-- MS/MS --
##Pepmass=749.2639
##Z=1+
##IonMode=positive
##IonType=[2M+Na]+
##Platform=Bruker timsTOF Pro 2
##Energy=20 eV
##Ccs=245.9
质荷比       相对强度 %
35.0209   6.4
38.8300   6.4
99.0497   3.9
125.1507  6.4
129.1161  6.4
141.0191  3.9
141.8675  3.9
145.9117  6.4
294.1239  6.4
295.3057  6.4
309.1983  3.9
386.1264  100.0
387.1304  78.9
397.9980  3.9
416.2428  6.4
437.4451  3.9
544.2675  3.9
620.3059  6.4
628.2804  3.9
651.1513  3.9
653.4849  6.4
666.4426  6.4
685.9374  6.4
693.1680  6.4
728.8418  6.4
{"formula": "C16H21N5O3S", "smiles": "O=C(NC1(c2noc(C3CCCO3)n2)CCCCCC1)c1csnn1"}
